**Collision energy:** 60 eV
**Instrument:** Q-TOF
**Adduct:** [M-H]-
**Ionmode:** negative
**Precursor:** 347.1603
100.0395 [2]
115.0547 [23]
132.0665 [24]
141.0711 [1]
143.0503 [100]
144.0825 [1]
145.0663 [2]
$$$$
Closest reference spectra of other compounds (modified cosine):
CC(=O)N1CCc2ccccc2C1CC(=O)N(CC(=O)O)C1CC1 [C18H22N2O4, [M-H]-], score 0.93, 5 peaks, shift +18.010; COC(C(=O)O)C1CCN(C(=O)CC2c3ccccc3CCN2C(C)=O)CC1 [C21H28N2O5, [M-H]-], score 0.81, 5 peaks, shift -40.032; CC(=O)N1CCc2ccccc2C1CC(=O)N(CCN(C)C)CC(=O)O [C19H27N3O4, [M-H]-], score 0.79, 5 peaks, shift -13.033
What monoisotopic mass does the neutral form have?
348.1685
Formulas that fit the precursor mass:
C19H25FN2OS (+1.2 ppm), C18H24N2O5 (-2.7 ppm), C16H21FN6O2 (-9.8 ppm); 54 CHNOPSFCl formulas within 10 ppm
State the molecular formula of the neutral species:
C18H24N2O5
Annotate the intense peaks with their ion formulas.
143.0503 C10H7O-; 132.0665 C5H10NO3-; 115.0547 C9H7-
Give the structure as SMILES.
COCCN(CC(=O)O)C(=O)CC1c2ccccc2CCN1C(C)=O
What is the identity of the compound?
2-[2-(2-acetyl-1,2,3,4-tetrahydroisoquinolin-1-yl)-N-(2-methoxyethyl)acetamido]acetic acid
